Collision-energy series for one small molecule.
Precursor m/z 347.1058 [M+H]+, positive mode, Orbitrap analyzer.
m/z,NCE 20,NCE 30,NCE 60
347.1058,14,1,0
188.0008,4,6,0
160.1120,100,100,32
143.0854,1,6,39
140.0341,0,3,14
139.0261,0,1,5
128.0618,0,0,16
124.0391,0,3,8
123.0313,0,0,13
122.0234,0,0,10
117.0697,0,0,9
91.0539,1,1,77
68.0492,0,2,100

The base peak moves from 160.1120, C11H14N+, at the lowest energy to 68.0492, C4H6N+, at the highest.
Formula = C17H18N2O4S
Smiles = c1(CC2CCN(S(=O)(=O)c3cncc(C(=O)O)c3)C2)ccccc1
